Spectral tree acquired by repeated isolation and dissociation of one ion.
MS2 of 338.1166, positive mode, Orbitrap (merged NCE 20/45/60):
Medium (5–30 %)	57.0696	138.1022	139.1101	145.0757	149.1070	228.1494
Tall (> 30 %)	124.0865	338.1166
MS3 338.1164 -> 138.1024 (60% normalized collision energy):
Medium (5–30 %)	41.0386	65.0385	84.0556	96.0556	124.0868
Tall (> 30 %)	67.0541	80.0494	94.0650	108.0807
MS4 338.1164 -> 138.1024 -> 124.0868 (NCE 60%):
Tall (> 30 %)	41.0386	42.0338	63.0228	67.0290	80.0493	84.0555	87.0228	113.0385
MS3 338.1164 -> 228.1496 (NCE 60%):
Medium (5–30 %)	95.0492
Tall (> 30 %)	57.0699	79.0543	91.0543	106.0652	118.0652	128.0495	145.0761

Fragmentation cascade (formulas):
C15H20N3O4S+ -(C8H8O4S)-> C7H12N3+ -(CH2)-> C6H10N3+
{"adduct": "[M+H]+", "formula": "C15H19N3O4S", "smiles": "Cc1ccc(S(=O)(=O)Nc2cc(C(C)(C)C)[nH]n2)cc1C(=O)O"}
